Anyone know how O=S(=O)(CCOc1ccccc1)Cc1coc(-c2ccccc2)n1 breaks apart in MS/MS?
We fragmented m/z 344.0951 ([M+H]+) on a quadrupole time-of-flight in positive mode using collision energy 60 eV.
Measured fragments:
77.0385 162
103.0545 999
130.0652 91
